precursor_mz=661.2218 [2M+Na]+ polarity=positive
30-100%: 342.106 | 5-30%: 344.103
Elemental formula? C16H18FN3OS
Which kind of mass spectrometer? Bruker timsTOF Pro 2
Collision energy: 20/40/60 eV combined
CCS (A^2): 243.4
